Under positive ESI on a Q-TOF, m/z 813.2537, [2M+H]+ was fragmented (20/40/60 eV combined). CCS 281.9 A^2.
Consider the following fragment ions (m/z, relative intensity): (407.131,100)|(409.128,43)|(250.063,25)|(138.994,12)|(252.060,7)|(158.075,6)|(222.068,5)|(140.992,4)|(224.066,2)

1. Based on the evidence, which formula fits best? C19H23ClN4O2S
2. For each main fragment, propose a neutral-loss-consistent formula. 222.068 C12H13ClNO+, 158.075 C6H12N3S+, 138.994 C7H4ClO+
3. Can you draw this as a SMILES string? CC(C)Cc1nnc(NC(=O)C2CCCN(C(=O)c3ccc(Cl)cc3)C2)s1
